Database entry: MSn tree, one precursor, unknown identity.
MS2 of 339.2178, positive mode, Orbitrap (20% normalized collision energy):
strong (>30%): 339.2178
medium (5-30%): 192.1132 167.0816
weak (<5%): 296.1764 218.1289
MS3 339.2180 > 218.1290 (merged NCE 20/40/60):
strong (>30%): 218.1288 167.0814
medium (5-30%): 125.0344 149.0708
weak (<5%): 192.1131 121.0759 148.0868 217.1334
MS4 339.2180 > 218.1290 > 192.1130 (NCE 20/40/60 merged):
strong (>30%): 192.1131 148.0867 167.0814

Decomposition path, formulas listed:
C20H27N4O+ -(C8H11N)-> C12H16N3O+ -(C2H2)-> C10H14N3O+
Q: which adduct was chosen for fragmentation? [M+H]+. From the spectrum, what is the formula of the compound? C20H26N4O. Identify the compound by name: 1-(2,3-DIMETHYLPHENYL)-4-{5H,6H,7H,8H-IMIDAZO[1,2-A]PYRIDINE-2-CARBONYL}PIPERAZINE. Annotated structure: Cc1cccc(N2CCN(C(=O)c3cn4c(n3)CCCC4)CC2)c1C.
